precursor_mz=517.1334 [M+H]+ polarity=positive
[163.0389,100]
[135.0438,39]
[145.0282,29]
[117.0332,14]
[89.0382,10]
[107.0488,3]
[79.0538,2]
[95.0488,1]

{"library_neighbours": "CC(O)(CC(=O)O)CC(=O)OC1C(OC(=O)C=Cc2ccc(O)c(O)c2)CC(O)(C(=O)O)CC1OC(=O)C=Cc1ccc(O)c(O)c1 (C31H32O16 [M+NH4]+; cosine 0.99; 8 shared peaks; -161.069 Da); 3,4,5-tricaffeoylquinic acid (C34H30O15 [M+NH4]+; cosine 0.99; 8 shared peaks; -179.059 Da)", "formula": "C25H24O12", "precursor_ion": "C25H25O12+", "class": "Organic oxygen compounds > Organooxygen compounds", "np_class": "Shikimates and Phenylpropanoids > Phenylpropanoids (C6-C3) > Cinnamic acids and derivatives", "groups": "carboxylic acid, ester, phenol, alcohol, benzene ring", "name": "1,4-Dicaffeoylquinic acid", "smiles": "O=C(C=Cc1ccc(O)c(O)c1)OC1C(O)CC(OC(=O)C=Cc2ccc(O)c(O)c2)(C(=O)O)CC1O", "reported_from": "Echinacea angustifolia, Echinacea purpurea, Echinacea pallida, Cynara cardunculus and others", "instrument": "Orbitrap ID-X", "collision_energy": "NCE 60"}
